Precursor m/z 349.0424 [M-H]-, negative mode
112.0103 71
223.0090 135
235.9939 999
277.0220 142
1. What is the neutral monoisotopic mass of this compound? 350.0492
2. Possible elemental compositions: C16H15ClN2O3S (+1.4 ppm), C13H16ClFN2O4S (-1.9 ppm), C8H16ClFN4O6S (+9.6 ppm); 134 CHNOPSFCl formulas within 10 ppm
3. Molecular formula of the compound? C16H15ClN2O3S
4. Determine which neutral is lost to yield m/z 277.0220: C3H4O2
5. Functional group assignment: carboxylic acid, amide, benzene ring, thiazole, aryl chloride
6. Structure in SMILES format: O=C(O)c1csc(CNC(=O)C2(c3cccc(Cl)c3)CCC2)n1
7. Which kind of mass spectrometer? Bruker timsTOF Pro 2
8. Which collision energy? 40 eV
9. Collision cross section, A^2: 186.8
